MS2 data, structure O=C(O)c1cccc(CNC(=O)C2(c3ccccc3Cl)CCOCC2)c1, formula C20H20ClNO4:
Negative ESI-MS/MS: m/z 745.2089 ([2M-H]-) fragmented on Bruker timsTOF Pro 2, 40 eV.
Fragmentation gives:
mz <- c(372.100, 336.124, 202.087)
h <- c(100, 8, 2)
Ion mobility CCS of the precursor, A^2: 260.7
